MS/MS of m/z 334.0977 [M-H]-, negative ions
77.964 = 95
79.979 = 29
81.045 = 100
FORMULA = C14H17N5O3S
SMILES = CN1C(=O)CC(NS(=O)(=O)c2cnn(C)c2)C1c1cccnc1
NAME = 1-methyl-N-[(2S,3R)-1-methyl-5-oxo-2-(pyridin-3-yl)pyrrolidin-3-yl]-1H-pyrazole-4-sulfonamide
INSTRUMENT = Bruker timsTOF Pro 2
COLLISION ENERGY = 60 eV
CCS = 191.1
